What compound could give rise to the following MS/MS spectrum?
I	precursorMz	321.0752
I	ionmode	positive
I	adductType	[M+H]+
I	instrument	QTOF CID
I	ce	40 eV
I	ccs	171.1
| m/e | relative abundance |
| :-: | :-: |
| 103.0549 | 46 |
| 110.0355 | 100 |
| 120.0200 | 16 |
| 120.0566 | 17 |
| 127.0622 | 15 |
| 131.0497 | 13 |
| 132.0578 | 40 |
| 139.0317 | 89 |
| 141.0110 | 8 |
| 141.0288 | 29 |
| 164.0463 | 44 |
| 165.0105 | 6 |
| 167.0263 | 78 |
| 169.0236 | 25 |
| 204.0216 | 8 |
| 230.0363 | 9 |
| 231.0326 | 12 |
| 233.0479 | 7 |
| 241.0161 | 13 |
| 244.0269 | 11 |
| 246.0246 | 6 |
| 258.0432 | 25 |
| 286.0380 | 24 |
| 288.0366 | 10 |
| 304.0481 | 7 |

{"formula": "C14H13ClN4O3", "smiles": "NC(=O)c1[nH]ncc1NC(=O)C1COc2ccc(Cl)cc2C1"}
